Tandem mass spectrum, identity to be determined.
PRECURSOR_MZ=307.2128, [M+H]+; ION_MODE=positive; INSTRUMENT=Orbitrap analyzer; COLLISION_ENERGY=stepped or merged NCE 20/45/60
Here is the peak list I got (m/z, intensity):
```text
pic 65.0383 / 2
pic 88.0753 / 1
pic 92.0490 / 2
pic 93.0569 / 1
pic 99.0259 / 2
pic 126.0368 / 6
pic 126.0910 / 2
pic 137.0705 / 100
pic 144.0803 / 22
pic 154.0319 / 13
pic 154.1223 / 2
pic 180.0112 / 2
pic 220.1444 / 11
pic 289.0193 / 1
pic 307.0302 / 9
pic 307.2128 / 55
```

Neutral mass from [M+H]+: 307.2128 - 1.0073 = 306.2055 Da.
Entry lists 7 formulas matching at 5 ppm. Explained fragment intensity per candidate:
C16H26N4O2 -0.2 ppm, 86%
C9H26N10S -2.4 ppm, 6%
C11H27ClN8 +2.6 ppm, 67%
C13H27FN4O3 -3.9 ppm, 11%
C9H23FN10O +4.9 ppm, 25%
Result: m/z 126.0910 explained (C7H12NO+, C16H26N4O2); not explained (C11H27ClN8).
Of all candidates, C16H26N4O2 explains the product ions best (-0.2 ppm, RDBE 6).
Key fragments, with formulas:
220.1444 C12H18N3O+, loss of morpholine (C4H9NO)
137.0705 C7H9N2O+, loss of C9H18N2O
The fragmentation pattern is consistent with Cc1nn(C)c(C)c1C(=O)NCC1(N2CCOCC2)CCC1, formula C16H26N4O2.
